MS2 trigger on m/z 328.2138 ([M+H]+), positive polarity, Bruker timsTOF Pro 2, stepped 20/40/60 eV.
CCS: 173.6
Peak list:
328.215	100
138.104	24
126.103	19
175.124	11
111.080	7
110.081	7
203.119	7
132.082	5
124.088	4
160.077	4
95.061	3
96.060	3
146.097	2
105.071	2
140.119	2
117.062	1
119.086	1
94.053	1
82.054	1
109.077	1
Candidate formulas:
C15H26FN5O2 (-1.6 ppm), C18H25N5O (+1.9 ppm), C18H33NS2 (+3.3 ppm); 17 CHNOPSFCl formulas within 10 ppm
Formula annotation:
C18H25N5O
Q: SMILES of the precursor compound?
Cc1ccccc1C1C(=O)NCCN1Cc1cnc(N(C)C)n1C
